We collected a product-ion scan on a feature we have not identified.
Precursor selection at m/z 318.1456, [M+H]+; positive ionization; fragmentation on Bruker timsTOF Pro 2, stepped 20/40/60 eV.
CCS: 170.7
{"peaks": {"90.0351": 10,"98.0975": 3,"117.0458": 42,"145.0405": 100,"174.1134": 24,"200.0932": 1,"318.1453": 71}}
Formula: C16H19N3O4
Smiles: O=C(O)COCC1CCN(C(=O)c2cc3cccnc3[nH]2)CC1
